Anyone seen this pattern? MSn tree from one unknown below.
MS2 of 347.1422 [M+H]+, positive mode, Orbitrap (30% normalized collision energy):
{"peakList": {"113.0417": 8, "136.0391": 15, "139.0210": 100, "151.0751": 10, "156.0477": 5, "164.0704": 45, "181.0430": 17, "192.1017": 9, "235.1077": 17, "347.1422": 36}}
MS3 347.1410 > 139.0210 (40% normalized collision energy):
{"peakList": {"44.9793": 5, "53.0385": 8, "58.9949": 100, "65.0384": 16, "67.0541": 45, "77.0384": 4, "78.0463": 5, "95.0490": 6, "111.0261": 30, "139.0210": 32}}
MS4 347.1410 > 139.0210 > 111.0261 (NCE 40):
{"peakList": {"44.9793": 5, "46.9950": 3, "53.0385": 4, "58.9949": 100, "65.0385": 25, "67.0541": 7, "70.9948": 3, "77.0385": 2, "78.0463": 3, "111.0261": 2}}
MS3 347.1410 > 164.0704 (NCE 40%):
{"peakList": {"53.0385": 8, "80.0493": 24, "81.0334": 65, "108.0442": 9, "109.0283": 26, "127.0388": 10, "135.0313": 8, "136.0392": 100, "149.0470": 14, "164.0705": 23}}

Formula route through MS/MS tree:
C18H23N2O3S+ -(C11H16N2O2)-> C7H7OS+ -(CO)-> C6H7S+
C18H23N2O3S+ -(C9H13NOS)-> C9H10NO2+
formula: C18H22N2O3S
smiles: CCOc1ccc(C=NNC(=O)c2csc(C)c2C)c(OCC)c1
